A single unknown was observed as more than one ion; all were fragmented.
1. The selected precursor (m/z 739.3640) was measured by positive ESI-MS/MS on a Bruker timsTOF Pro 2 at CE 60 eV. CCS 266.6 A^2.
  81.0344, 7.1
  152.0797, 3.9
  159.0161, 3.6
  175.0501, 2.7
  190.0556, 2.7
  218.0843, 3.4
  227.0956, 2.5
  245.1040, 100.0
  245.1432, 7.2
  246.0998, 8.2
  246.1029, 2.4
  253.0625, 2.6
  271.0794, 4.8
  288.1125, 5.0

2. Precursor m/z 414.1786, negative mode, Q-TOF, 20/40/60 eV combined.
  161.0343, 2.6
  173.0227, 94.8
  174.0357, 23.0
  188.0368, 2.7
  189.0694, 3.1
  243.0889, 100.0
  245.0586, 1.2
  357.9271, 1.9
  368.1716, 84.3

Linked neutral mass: 369.1784 from 739.3640 as [2M+H]+; 369.1804 from 414.1786 as [M+HCOO]-
Q: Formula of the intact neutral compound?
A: C19H23N5O3
Q: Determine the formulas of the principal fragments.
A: from the [M+HCOO]- precursor, 368.1716 C19H22N5O3-; 243.0889 C12H11N4O2-
Q: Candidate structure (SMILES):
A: CC1CCCC1NC(=O)N1CCN(c2oc(-c3ccco3)nc2C#N)CC1
